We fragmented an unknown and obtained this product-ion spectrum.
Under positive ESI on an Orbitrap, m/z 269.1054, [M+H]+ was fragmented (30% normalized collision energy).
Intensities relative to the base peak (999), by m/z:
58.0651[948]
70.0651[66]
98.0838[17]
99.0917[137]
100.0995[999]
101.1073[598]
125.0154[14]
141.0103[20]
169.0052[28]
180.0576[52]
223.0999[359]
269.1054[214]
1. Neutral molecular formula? C13H17ClN2O2
2. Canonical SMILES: CN1CCN(C(C(=O)O)c2cccc(Cl)c2)CC1
